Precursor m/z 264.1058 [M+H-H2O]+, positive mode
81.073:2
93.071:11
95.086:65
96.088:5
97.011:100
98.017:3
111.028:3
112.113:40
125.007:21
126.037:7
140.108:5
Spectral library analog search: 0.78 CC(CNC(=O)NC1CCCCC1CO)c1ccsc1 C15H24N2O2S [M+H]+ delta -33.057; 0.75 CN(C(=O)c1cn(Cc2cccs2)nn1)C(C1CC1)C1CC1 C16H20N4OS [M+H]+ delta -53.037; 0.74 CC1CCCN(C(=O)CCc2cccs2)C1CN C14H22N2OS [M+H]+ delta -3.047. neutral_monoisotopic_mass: 281.1086. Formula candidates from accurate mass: C14H19NO3S (+1.9 ppm), C11H20FNO4S (-2.2 ppm), C11H17F2NO5 (+5.7 ppm), C12H16FN5S (-7.0 ppm); 19 CHNOPSFCl formulas within 10 ppm. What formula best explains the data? C14H19NO3S. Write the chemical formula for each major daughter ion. 140.108 C8H14NO+; 126.037 C6H8NS+; 125.007 C6H5OS+; 112.113 C7H14N+; 97.011 C5H5S+; 95.086 C7H11+; 93.071 C7H9+. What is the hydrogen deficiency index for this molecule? 6. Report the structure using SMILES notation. O=C(Cc1ccsc1)NCC1(C(=O)O)CCCCC1. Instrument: Bruker timsTOF Pro 2. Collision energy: 40 eV. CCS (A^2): 161.5.
